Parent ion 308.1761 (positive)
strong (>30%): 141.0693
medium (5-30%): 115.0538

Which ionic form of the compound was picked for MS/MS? [M+H]+. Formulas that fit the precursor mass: C19H21N3O (+1.2 ppm), C9H19F2N9O (+2.5 ppm), C11H25N5O3S (+3.3 ppm), C9H22FN9S (-4.8 ppm); 9 CHNOPSFCl formulas within 5 ppm. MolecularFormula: C19H21N3O. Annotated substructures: amide; benzene ring; pyrazole. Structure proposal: CC(C)c1cc(C(=O)N(C)Cc2cccc3ccccc23)n[nH]1. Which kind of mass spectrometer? Orbitrap ID-X. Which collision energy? NCE 60%.
